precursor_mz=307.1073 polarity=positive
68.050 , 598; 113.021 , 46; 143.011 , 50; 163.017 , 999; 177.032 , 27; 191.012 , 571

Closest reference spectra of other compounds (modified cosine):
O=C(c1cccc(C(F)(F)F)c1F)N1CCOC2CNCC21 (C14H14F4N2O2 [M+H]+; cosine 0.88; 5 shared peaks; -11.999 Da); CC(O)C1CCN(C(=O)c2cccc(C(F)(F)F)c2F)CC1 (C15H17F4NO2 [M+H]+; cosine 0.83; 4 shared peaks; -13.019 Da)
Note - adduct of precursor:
[M+H]+
Suggest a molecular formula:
C13H14F4N2O2
Annotation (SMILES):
FC(F)(F)c1cccc(C(=O)NC2CNCC2OC)c1F
Instrument:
Bruker timsTOF Pro 2
Which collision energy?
60 eV
Collision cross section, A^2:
167.0
